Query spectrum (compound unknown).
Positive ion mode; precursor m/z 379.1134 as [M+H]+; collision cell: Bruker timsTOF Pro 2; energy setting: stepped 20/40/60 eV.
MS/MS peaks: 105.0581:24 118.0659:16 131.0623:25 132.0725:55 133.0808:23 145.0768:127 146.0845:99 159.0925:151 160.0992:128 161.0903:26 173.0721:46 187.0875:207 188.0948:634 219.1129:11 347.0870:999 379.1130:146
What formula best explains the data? C18H19FN2O4S. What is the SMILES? COCCN1C(=O)CCc2cc(NS(=O)(=O)c3ccccc3F)ccc21.
